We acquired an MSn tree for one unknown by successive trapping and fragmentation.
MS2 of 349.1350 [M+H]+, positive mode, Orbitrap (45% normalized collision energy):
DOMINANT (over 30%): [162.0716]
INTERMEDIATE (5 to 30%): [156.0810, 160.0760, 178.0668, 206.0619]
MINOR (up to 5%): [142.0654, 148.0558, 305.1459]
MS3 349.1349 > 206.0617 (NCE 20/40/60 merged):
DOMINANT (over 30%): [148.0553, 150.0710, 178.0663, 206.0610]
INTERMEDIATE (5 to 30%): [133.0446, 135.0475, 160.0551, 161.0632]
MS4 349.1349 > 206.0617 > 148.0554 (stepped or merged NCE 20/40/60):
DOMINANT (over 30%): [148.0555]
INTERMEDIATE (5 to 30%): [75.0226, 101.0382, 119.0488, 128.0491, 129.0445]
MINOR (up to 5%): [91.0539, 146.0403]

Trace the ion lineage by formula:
C21H18FN2O2+ -(C10H9N)-> C11H9FNO2+ -(C2H2O2)-> C9H7FN+
Empirical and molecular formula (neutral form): C21H17FN2O2. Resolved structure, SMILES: Cc1c(Cc2ccc3ccccc3n2)c2cc(F)ccc2n1CC(=O)O.
